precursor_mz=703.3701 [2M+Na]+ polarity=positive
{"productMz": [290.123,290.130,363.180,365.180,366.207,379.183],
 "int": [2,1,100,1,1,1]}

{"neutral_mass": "340.1899", "formula": "C19H24N4O2", "fragments": "363.180 C19H24N4NaO2+", "smiles": "CCNC(=O)CNC(=O)c1nc(-c2ccccc2)n2c1CCCCC2", "instrument": "Bruker timsTOF Pro 2", "collision_energy": "stepped 20/40/60 eV", "ccs": "266.1"}
